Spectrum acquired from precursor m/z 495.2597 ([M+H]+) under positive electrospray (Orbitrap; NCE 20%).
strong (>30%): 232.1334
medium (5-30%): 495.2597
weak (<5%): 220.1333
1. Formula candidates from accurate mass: C27H34N4O5 (-1.0 ppm), C20H34N10O3S (-2.4 ppm), C24H44Cl2N2O2S (+4.8 ppm); 103 CHNOPSFCl formulas within 5 ppm
2. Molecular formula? C27H34N4O5
3. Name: NVP-TNKS656
4. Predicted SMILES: COc1ccc(C(=O)C2CCN(CC(=O)N(Cc3nc4c(c(=O)[nH]3)COCC4)CC3CC3)CC2)cc1
